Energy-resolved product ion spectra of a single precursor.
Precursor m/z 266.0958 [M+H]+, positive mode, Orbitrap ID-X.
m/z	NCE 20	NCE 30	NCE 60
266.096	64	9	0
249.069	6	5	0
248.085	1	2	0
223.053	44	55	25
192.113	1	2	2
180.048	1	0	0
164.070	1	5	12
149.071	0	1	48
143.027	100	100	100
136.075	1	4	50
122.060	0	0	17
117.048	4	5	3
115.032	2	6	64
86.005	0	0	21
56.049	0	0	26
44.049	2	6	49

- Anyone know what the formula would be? C12H15N3O2S
- Connectivity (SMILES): COc1ccc(NC(=O)CSC2=NCCN2)cc1
